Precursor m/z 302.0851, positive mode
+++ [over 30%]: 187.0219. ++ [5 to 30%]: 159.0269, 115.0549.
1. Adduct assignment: [M+H]+
2. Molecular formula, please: C16H15NO3S
3. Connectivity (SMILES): O=C(O)C1CCN(C(=O)c2sccc2-c2ccccc2)C1
4. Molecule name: 1-(3-phenylthiophene-2-carbonyl)pyrrolidine-3-carboxylic acid
5. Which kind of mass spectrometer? Bruker timsTOF Pro 2
6. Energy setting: 40 eV
7. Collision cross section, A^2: 164.5
